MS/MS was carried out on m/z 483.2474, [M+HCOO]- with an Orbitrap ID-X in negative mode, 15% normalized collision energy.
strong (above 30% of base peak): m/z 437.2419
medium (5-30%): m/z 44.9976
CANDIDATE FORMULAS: C22H30N8O2 (+0.1 ppm), C29H36ClF (+0.5 ppm), C26H37ClF2O (-2.1 ppm); 42 CHNOPSFCl formulas within 5 ppm
FORMULA: C22H30N8O2
RDBE: 12
GROUPS: amide; methoxy; pyrrolidine; imidazole; pyrazole; pyrimidine
SMILES: COCCn1cnc2c(N3CC4CN(C(=O)c5cc(C(C)(C)C)[nH]n5)CC4C3)ncnc21
